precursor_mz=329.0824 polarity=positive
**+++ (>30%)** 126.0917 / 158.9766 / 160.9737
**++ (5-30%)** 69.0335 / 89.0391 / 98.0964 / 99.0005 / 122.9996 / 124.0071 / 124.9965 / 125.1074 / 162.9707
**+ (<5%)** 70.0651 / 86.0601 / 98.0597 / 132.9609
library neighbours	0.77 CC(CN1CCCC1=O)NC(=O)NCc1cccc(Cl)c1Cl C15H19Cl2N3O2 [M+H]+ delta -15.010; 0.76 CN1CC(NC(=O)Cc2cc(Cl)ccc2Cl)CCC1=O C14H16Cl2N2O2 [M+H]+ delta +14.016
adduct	[M+H]+
candidate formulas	C11H18F6S2 (-0.9 ppm), C19H17FS2 (-1.4 ppm), C15H18Cl2N2O2 (+1.8 ppm), C16H10F2N4O2 (-6.3 ppm); 95 CHNOPSFCl formulas within 10 ppm
formula	C15H18Cl2N2O2
fragments	158.9766 C7H5Cl2+, 126.0917 C7H12NO+, 125.1074 C7H13N2+, 124.0071 C7H5Cl+, 122.9996 C7H4Cl+, 98.0964 C6H12N+, 89.0391 C7H5+, 69.0335 C4H5O+
name	2-(2,5-dichlorophenyl)-N-[1-(2-oxopyrrolidin-1-yl)propan-2-yl]acetamide
smiles	C(C)(CN1CCCC1=O)NC(=O)Cc1cc(Cl)ccc1Cl
instrument	Bruker timsTOF Pro 2
collision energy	60 eV
ccs	174.5
